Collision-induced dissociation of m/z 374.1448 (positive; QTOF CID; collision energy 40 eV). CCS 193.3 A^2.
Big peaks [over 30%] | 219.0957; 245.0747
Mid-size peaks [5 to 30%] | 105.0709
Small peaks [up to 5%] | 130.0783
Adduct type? [M+H]+. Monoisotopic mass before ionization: 373.1373. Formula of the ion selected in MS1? C18H21FN5OS+. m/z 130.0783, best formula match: C5H9FN3+. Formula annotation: C18H20FN5OS. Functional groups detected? urea, benzene ring, pyrazole, thiazole. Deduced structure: Cc1cccc(Cc2sc(NC(=O)Nc3cnn(CCF)c3)nc2C)c1.
